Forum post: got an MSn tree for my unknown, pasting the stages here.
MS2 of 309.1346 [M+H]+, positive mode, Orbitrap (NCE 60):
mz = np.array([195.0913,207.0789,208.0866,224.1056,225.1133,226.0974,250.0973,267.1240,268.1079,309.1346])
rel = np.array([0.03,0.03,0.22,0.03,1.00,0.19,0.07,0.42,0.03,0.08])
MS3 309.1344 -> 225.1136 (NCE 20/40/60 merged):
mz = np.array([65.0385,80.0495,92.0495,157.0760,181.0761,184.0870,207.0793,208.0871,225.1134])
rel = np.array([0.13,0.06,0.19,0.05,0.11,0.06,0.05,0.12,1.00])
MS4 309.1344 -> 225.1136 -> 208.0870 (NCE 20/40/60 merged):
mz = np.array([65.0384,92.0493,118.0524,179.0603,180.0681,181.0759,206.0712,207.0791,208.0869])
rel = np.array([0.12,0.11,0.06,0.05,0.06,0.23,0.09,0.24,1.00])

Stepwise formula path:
C17H17N4O2+ -(C4H4O2)-> C13H13N4+ -(H3N)-> C13H10N3+
Give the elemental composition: C17H16N4O2. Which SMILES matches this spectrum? CC(=O)Nc1cc(NC(C)=O)cc(-c2nc3ccccc3[nH]2)c1.
